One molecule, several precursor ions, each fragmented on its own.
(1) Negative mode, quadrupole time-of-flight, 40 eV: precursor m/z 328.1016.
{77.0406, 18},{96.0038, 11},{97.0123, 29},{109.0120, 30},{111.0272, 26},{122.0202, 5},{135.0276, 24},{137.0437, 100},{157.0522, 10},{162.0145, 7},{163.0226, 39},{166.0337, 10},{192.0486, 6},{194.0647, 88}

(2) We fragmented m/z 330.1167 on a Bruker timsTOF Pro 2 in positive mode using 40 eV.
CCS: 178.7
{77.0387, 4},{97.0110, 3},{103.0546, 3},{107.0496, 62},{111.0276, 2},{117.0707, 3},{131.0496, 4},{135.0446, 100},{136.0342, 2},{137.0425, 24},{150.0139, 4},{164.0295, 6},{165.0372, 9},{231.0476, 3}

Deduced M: 329.1089 from 328.1016 as [M-H]-, 329.1094 from 330.1167 as [M+H]+.
formula: C18H19NO3S
fragments: from the [M-H]- precursor, 194.0647 C10H12NOS-; 163.0226 C9H7OS-; 137.0437 C8H9S-; 109.0120 C6H5S-; 97.0123 C5H5S-
smiles: c1(C2CC2C(=O)N(C)Cc2ccc(C(=O)O)cc2)sccc1C
